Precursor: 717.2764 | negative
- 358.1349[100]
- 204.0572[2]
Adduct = [2M-H]-
Formula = C17H21N5O2S
Name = 3-[5-(3,5-dimethylphenyl)-1,3,4-thiadiazol-2-yl]-1-(1-methyl-6-oxopiperidin-3-yl)urea
Smiles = O=C(Nc1nnc(-c2cc(C)cc(C)c2)s1)NC1CCC(=O)N(C)C1
Instrument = Bruker timsTOF Pro 2
Collision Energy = 20 eV
Ccs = 291.1
